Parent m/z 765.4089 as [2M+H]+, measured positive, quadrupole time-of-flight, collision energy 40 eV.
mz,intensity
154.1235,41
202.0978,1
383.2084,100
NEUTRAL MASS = 382.2005
FORMULA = C21H26N4O3
SMILES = C1CCC(C)N(C(=O)C(=O)Nc2ccc(Oc3ncccn3)cc2C)CC1C
